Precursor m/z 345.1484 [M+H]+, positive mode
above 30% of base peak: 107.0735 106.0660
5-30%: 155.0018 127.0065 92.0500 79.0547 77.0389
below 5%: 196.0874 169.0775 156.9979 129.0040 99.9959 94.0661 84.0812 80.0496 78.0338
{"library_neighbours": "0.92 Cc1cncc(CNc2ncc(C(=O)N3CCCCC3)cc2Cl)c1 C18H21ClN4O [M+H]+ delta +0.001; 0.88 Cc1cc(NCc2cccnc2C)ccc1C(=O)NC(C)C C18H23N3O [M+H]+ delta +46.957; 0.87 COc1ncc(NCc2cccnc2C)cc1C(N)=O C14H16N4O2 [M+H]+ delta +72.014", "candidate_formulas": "C15H30ClFOS2 (+0.2 ppm), C18H21ClN4O (+2.1 ppm), C18H23F3OS (-3.0 ppm), C11H23F2N4O4P (-4.0 ppm); 70 CHNOPSFCl formulas within 10 ppm", "formula": "C18H21ClN4O", "rdbe": "10", "smiles": "Cc1ccc(CNc2ncc(C(=O)N3CCCCC3)cc2Cl)cn1", "name": "3-chloro-N-[(6-methylpyridin-3-yl)methyl]-5-(piperidine-1-carbonyl)pyridin-2-amine", "instrument": "Bruker timsTOF Pro 2", "collision_energy": "60 eV", "ccs": "193.9"}
